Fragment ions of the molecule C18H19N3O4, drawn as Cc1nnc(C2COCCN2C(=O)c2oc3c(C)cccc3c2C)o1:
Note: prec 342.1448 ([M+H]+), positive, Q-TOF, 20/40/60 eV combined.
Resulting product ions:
> 30 % | 173.0604
5–30 % | 258.1130, 117.0703, 115.0548, 91.0546
≤ 5 % | 342.1461
CCS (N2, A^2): 181.8
